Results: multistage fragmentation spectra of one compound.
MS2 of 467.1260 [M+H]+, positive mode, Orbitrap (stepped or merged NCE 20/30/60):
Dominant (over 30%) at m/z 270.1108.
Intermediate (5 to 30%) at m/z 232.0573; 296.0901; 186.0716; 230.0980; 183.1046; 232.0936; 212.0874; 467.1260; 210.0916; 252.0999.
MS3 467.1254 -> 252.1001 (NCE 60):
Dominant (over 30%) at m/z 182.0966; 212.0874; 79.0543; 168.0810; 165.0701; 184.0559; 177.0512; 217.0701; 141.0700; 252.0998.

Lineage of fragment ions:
C22H22F3N2O4S+ -(C8H9NO4S)-> C14H13F3N+
1. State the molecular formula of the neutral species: C22H21F3N2O4S
2. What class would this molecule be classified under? Benzenoids > Benzene and substituted derivatives > Anilides
3. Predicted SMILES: Cc1c(C(=O)Nc2ccc(S(C)(=O)=O)cc2)cn(CCO)c1-c1ccccc1C(F)(F)F
4. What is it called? Esaxerenone
